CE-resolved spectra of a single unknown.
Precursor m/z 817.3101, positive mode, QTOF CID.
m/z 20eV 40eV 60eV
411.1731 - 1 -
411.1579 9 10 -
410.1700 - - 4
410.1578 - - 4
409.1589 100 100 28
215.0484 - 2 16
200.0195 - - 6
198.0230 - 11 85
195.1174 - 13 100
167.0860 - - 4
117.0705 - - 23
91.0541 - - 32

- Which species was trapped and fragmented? [2M+H]+
- what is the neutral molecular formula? C23H24N2O3S
- Proposed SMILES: CC(NC(=O)c1ccc(NS(C)(=O)=O)cc1)C(c1ccccc1)c1ccccc1
